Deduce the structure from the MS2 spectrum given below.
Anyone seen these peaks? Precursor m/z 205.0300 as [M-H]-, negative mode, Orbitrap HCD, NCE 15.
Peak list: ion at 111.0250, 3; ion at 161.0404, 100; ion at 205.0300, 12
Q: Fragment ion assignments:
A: 161.0404 C10H6FO-; 111.0250 C6H4FO-
Q: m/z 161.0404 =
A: C10H6FO-
Q: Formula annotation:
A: C11H7FO3
Q: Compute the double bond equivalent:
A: 8
Q: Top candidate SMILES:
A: O=C(O)c1cc(F)ccc1-c1ccoc1
